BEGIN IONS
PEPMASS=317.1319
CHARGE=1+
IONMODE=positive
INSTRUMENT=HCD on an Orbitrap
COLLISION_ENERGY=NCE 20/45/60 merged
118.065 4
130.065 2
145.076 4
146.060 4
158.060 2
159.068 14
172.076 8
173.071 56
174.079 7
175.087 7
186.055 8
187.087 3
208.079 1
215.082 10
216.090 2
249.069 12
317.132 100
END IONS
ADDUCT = [M+H]+
CANDIDATE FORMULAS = C8H22FN6O2PS (-0.1 ppm), C17H20N2O2S (+0.2 ppm), C11H26Cl2N4S (-2.8 ppm), C12H15F3N6O (-4.2 ppm), C10H23ClFN4O2P (+4.8 ppm); 26 CHNOPSFCl formulas within 5 ppm
FORMULA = C17H20N2O2S
FRAGMENTS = 249.069 C12H13N2O2S+; 215.082 C12H11N2O2+; 186.055 C11H8NO2+; 173.071 C10H9N2O+; 159.068 C10H9NO+
SMILES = O=C(CSC1CCCC1)NCc1ccnc(-c2ccco2)c1
